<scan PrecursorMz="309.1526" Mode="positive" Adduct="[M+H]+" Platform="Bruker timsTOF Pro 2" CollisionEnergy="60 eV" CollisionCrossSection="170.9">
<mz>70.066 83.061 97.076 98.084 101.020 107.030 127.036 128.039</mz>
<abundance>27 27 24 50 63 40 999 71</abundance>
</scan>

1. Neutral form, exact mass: 308.1449
2. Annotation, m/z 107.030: C7H4F+
3. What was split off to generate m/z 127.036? C8H14N4O
4. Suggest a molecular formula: C15H18F2N4O
5. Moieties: tertiary amine, benzene ring, piperazine, aryl fluoride
6. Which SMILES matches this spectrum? Cc1noc(C2CN(Cc3cccc(F)c3F)CCN2C)n1
7. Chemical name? 4-[(2,3-difluorophenyl)methyl]-1-methyl-2-(3-methyl-1,2,4-oxadiazol-5-yl)piperazine
